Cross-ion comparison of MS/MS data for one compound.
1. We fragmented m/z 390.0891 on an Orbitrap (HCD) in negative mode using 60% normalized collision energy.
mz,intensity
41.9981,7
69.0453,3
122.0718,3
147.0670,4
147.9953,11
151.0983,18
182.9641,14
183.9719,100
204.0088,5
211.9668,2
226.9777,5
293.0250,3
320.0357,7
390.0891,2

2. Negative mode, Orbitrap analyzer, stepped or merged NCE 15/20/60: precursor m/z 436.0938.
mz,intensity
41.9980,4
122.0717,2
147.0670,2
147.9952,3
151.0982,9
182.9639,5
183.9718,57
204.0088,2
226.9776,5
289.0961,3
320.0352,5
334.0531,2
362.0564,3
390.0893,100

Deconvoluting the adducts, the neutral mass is 391.0964 from 390.0891 as [M-H]-, 391.0956 from 436.0938 as [M+HCOO]-.
{"formula": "C18H19Cl2N5O", "fragments": "from the [M+HCOO]- precursor, 390.0893 C18H18Cl2N5O-, 226.9776 C9H5Cl2N2O-, 183.9718 C8H4Cl2N-, 151.0982 C7H11N4-, 41.9980 CNO-", "name": "4,5-dichloro-2-[4-(4-ethyl-4H-1,2,4-triazol-3-yl)piperidine-1-carbonyl]-1H-indole", "smiles": "CCn1cnnc1C1CCN(C(=O)c2cc3c(Cl)c(Cl)ccc3[nH]2)CC1"}
